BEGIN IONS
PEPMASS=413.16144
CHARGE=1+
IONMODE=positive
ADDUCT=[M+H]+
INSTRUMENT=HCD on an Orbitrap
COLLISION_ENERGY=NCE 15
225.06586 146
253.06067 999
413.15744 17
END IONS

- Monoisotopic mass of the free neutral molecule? 412.1535
- From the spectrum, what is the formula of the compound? C24H20N4O3
- Main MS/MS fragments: 253.06067 C14H9N2O3+; 225.06586 C13H9N2O2+
- Suggested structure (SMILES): O=C(CN1C(=O)c2cccnc2Oc2ccccc21)NCCc1c[nH]c2ccccc12
